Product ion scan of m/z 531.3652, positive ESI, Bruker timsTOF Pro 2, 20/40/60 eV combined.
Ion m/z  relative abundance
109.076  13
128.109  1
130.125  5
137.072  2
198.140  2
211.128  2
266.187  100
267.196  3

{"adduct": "[2M+H]+", "neutral_mass": "265.1790", "precursor_ion": "C28H47N6O4+", "fragments": "266.187 C14H24N3O2+, 130.125 C7H16NO+, 109.076 C6H9N2+", "formula": "C14H23N3O2", "rdbe": "5", "groups": "amide; morpholine; pyrazole", "smiles": "Cc1n[nH]c(C)c1CC(=O)N1CCOC(C(C)C)C1"}
